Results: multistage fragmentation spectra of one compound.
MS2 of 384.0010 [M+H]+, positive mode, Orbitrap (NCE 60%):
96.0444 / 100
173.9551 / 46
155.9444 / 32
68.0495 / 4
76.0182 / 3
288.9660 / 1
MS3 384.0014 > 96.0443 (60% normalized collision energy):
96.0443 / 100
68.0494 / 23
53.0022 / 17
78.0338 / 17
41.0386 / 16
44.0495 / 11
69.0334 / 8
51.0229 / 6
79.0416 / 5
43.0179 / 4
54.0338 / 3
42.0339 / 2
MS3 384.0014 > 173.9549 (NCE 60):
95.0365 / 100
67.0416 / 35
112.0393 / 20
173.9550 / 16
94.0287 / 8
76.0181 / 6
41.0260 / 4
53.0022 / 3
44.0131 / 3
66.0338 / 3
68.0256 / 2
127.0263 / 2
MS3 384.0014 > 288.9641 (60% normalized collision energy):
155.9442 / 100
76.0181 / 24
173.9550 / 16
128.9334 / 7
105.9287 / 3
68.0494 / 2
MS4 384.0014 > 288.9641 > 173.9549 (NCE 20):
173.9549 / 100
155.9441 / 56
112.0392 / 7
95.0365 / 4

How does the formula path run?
C14H15BrN3O3S+ -(C9H9BrN2O2S)-> C5H6NO+
C14H15BrN3O3S+ -(C5H5NO)-> C9H10BrN2O2S+
FORMULA: C14H14BrN3O3S
SMILES: O=S(=O)(c1cncc(Br)c1)N1CCC(Oc2ccncc2)C1
NAME: 3-bromo-5-{[3-(pyridin-4-yloxy)pyrrolidin-1-yl]sulfonyl}pyridine
